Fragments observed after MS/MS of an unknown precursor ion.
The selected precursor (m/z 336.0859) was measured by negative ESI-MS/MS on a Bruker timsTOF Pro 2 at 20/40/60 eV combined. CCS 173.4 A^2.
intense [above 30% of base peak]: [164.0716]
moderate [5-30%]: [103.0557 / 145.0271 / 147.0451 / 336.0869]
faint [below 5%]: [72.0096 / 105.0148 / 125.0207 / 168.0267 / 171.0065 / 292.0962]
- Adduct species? [M-H]-
- exact_mass_neutral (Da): 337.0926
- What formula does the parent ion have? C17H13F3NO3-
- Major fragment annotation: 171.0065 C8H2F3O-, 164.0716 C9H10NO2-, 147.0451 C9H7O2-, 145.0271 C7H4F3-, 103.0557 C8H7-
- Determine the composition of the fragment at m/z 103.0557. C8H7-
- m/z 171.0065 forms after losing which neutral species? C9H11NO2
- Neutral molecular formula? C17H14F3NO3
- Number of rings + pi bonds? 10
- What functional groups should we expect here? carboxylic acid, amide, benzene ring, aryl fluoride
- SMILES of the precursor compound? O=C(Cc1cc(F)c(F)cc1F)NC(Cc1ccccc1)C(=O)O
